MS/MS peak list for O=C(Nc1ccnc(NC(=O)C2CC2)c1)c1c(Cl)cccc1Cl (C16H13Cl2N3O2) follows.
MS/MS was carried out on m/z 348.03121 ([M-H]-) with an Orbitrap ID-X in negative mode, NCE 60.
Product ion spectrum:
41.99798;14 [CNO-]|91.02949;2 [C5H3N2-]|134.03527;100|
135.01929;3|159.05572;4 [C9H7N2O-]|202.06144;25 [C10H8N3O2-]
